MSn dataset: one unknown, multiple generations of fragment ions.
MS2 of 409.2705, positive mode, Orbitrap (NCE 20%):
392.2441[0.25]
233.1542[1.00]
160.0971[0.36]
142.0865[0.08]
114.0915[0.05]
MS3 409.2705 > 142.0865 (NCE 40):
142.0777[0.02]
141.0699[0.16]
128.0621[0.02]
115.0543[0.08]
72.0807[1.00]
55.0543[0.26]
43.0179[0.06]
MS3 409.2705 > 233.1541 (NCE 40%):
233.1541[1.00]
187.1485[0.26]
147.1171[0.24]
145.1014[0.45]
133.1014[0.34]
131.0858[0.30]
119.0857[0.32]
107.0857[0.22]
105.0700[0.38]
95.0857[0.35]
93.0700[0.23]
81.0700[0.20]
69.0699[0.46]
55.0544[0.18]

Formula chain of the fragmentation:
C22H37N2O5+ -(C15H25NO3)-> C7H12NO2+
C22H37N2O5+ -(C7H16N2O3)-> C15H21O2+
{"adduct": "[M+NH4]+", "formula": "C22H33NO5", "class": "Naphthofurans", "np_class": "Terpenoids / Sesquiterpenoids", "smiles": "CC(=O)NC(C(=O)OC1CCC(C)(C)C2CCC3=C(COC3=O)C12C)C(C)C", "name": "Purpuride", "reported_from": "Penicillium purpurogenum"}
